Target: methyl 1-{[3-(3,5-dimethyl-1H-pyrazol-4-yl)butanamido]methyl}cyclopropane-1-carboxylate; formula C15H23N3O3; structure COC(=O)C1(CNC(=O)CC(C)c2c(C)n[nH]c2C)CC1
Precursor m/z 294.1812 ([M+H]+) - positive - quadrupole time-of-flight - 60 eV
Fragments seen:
# m/z	norm. int.
67.0425	6
80.0502	7
81.0577	3
82.0657	11
95.0611	4
97.0767	6
108.0688	4
123.0922	100
